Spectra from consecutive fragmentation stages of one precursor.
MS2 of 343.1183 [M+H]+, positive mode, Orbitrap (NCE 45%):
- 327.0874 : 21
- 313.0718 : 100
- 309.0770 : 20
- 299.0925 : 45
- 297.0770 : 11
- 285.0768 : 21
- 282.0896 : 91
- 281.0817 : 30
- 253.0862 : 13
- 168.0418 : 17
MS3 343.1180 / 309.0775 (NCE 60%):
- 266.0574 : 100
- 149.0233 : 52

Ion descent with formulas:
C19H19O6+, minus CH6O gives C18H13O5+
Question: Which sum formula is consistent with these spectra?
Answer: C19H18O6
Question: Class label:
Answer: O-methylated flavonoids
Question: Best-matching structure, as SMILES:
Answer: c1c(-c2ccc(OC)cc2)oc2cc(OC)c(OC)c(OC)c2c1=O
Question: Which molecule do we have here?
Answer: Scutellarein tetramethyl ether
